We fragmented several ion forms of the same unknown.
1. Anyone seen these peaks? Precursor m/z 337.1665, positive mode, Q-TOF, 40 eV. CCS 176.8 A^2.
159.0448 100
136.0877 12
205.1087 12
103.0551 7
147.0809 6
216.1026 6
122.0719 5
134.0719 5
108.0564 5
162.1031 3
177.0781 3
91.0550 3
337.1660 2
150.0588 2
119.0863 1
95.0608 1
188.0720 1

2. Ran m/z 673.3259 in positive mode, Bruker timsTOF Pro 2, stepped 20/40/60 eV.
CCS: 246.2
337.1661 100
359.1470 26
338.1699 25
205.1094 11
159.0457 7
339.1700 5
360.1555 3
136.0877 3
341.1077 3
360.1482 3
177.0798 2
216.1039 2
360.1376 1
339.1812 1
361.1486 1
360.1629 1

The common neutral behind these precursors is 336.1592 from 337.1665 as [M+H]+, 336.1593 from 673.3259 as [2M+H]+.
FORMULA	C19H20N4O2
FRAGMENTS	from the [2M+H]+ precursor, 337.1661 C19H21N4O2+, 205.1094 C10H13N4O+, 159.0457 C10H7O2+, 136.0877 C7H10N3+
SMILES	Cc1cccc2cc(C(=O)N3CCCN(c4cccnn4)CC3)oc12
NAME	1-(7-methyl-1-benzofuran-2-carbonyl)-4-(pyridazin-3-yl)-1,4-diazepane
